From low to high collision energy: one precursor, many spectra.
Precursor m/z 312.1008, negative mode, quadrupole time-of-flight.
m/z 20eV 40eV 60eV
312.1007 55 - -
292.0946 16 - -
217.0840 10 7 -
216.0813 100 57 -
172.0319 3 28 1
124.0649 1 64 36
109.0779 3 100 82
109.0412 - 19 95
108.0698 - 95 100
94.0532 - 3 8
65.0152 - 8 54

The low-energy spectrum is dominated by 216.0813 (C8H14N3O2S-), the high-energy spectrum by 108.0698 (C6H8N2-).
{"adduct": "[M-H]-", "fragments": "292.0946 C11H16F2N3O2S-; 216.0813 C8H14N3O2S-; 108.0698 C6H8N2-", "formula": "C11H18F3N3O2S", "smiles": "CCN(CCC(F)(F)F)S(=O)(=O)c1c[nH]c(C(C)C)n1"}
